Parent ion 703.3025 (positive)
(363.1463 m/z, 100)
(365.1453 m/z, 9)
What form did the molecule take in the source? [2M+Na]+
Based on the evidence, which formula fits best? C15H24N4O3S
Assign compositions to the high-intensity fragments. 363.1463 C15H24N4NaO3S+
Instrument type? Bruker timsTOF Pro 2
Which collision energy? 20 eV
Collision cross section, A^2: 252.9
